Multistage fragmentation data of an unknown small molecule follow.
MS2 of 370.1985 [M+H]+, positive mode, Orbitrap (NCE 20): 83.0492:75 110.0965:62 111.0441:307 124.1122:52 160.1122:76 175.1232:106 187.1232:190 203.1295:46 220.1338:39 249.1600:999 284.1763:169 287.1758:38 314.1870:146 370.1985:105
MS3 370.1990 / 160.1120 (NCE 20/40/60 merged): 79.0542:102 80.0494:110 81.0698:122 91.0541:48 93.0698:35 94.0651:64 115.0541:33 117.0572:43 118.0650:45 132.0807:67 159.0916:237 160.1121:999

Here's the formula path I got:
C18H24N7O2+, minus C7H10N6O2 gives C11H14N+
- What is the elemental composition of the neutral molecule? C18H23N7O2
- 2D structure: c1cc(N2CC3CCCC3(CNC(=O)C3=CCOCC3)C2)nn2nnnc12
